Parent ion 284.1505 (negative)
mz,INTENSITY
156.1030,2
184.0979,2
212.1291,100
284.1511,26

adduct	[M-H]-
candidate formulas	C14H23NO5 (+0.5 ppm), C12H25F2NO2S (+1.3 ppm), C15H19N5O (-4.2 ppm); 15 CHNOPSFCl formulas within 10 ppm
formula	C14H23NO5
precursor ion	C14H22NO5-
smiles	CCOC1CC1C(=O)N(CCC(=O)O)C1CCOCC1
instrument	Bruker timsTOF Pro 2
collision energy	20 eV
ccs	172.5
